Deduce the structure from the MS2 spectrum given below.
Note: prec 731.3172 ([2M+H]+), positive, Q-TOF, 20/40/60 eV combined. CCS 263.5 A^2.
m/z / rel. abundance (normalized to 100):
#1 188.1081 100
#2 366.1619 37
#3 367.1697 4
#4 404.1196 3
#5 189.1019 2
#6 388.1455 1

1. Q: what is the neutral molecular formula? C21H20FN3O2
2. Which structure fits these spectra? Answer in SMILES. CC(NC(=O)c1cc2cc(F)ccc2[nH]1)c1cccc(N2CCCC2=O)c1
